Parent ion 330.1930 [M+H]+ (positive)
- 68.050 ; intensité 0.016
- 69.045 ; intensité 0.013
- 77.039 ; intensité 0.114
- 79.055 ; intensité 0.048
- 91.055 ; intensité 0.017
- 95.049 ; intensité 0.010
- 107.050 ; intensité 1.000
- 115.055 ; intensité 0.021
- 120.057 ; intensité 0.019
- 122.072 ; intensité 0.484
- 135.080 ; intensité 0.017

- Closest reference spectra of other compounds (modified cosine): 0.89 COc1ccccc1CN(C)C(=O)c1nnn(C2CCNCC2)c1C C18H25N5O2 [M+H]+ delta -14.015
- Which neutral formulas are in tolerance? C17H23N5O2 (+1.7 ppm), C16H28ClN3O2 (-3.9 ppm), C12H29FN3O4P (-6.8 ppm), C10H28N5O5P (+8.9 ppm); 26 CHNOPSFCl formulas within 10 ppm
- Molecular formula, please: C17H23N5O2
- Major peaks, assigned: 122.072 C6H8N3+; 107.050 C7H7O+; 77.039 C6H5+
- Do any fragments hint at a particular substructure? 107.050 = hydroxybenzyl, 77.039 = phenyl
- Structure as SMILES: CC(Cc1ccc(O)cc1)N(C)C(=O)NC1CCCn2ncnc21
- MS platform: Bruker timsTOF Pro 2
- CE: 60 eV
- Collision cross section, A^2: 172.7
